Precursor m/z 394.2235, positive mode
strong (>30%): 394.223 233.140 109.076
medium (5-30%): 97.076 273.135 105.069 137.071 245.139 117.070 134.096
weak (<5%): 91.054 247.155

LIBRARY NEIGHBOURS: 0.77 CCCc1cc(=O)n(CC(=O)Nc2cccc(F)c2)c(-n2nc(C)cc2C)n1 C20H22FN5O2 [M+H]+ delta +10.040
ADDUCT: [M+H]+
FORMULA: C22H27N5O2
FRAGMENTS: 273.135 C14H17N4O2+; 245.139 C13H17N4O+; 233.140 C12H17N4O+; 137.071 C7H9N2O+; 134.096 C9H12N+; 109.076 C6H9N2+; 105.069 C8H9+; 97.076 C5H9N2+
DIAGNOSTIC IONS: 91.054 = benzyl/tropylium
SMILES: c1(=O)cc(CCC)nc(-n2nc(C)cc2C)n1CC(=O)NCCc1ccccc1
INSTRUMENT: Orbitrap ID-X
COLLISION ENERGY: NCE 20/45/60 merged
